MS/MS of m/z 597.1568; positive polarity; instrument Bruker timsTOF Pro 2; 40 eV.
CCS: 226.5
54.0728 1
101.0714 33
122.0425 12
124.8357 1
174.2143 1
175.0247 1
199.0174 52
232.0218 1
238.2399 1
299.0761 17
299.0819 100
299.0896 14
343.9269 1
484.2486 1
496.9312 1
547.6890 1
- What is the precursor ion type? [2M+H]+
- What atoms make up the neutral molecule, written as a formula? C11H14N4O4S
- Proposed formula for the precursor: C22H29N8O8S2+
- Identify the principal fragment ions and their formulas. 199.0174 C7H7N2O3S+; 101.0714 C4H9N2O+
- What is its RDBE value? 7
- Propose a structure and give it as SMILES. CS(=O)(=O)c1ccc(NC(=O)N2CCNC(=O)C2)cn1
